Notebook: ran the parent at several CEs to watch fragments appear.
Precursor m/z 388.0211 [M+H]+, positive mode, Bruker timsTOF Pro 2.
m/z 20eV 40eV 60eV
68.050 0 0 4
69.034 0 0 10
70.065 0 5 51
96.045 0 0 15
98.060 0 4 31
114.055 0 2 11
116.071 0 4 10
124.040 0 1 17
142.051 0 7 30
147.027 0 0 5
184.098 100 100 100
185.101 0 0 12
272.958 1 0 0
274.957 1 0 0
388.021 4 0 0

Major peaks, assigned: 184.098 C9H14NO3+, 142.051 C6H8NO3+, 124.040 C6H6NO2+, 114.055 C5H8NO2+, 98.060 C5H8NO+, 96.045 C5H6NO+, 70.065 C4H8N+. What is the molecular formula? C15H18BrNO4S. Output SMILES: O=S(CCCC(=O)N1CCC(C(=O)O)C1)c1ccc(Br)cc1.
